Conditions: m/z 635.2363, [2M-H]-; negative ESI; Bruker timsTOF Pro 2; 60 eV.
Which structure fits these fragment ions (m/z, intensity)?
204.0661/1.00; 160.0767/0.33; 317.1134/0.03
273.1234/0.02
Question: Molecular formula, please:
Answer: C16H18N2O5
Question: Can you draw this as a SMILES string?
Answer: CC(=O)N1CCc2cc(C(=O)N3CCOCC3C(=O)O)ccc21
